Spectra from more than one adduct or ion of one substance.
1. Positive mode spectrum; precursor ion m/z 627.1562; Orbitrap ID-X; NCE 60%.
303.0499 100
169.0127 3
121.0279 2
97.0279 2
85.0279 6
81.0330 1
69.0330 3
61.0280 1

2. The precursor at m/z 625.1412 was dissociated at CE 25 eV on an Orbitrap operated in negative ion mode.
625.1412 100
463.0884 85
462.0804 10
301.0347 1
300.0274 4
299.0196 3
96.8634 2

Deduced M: 626.1489 from 627.1562 as [M+H]+, 626.1485 from 625.1412 as [M-H]-.
1. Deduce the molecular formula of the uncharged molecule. C27H30O17
2. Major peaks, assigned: from the [M+H]+ precursor, 303.0499 C15H11O7+, 85.0279 C4H5O2+, 69.0330 C4H5O+
3. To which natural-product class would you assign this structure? Shikimates and Phenylpropanoids > Flavonoids
4. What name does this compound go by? Linocinamarin
5. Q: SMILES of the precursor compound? O=c1c(OC2OC(CO)C(O)C(O)C2O)c(-c2ccc(O)cc2)oc2c(OC3OC(CO)C(O)C(O)C3O)c(O)cc(O)c12
6. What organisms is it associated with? Rhodiola rosea
